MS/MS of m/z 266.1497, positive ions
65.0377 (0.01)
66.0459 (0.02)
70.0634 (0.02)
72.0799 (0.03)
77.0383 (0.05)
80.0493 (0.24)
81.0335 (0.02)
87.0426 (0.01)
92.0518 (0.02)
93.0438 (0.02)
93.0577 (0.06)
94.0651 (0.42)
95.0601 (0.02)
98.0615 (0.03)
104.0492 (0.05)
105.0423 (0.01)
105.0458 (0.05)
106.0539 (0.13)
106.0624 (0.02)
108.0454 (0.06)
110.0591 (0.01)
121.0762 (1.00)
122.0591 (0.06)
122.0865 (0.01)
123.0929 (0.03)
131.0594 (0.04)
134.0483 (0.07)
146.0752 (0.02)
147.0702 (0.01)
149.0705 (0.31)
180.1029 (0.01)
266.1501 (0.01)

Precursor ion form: [M+H]+. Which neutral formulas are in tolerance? C13H19N3O3 (-0.8 ppm), C10H20FN3O4 (-5.1 ppm), C12H24ClNO3 (-7.7 ppm); 10 CHNOPSFCl formulas within 10 ppm. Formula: C13H19N3O3. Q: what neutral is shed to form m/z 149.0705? C5H11NO2. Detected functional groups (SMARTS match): amide; alcohol; pyrazole. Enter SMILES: CN(C(=O)C1CC1c1cnn(C)c1)C1COCC1O. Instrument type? Bruker timsTOF Pro 2. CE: 40 eV. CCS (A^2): 170.0.
